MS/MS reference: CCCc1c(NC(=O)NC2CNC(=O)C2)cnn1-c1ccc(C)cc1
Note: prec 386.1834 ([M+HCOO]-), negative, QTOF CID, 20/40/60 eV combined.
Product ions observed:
257.140 100 C14H17N4O-
340.178 28 C18H22N5O2-
125.035 9 C5H5N2O2-
CCS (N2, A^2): 213.5
